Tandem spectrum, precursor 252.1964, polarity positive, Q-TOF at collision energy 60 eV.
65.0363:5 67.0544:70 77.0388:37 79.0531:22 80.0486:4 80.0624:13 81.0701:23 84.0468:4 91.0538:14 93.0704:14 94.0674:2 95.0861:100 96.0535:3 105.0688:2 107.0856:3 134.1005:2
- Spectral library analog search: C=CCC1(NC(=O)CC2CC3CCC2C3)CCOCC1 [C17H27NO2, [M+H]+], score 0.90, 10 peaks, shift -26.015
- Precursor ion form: [M+H]+
- Candidate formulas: C12H26FNO3 (-2.2 ppm), C15H25NO2 (+2.4 ppm), C8H22FN7O (+8.5 ppm); 5 CHNOPSFCl formulas within 10 ppm
- What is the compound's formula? C15H25NO2
- Molecular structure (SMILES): C1CCC(CNC(=O)CC2=CCCCC2)CC1O
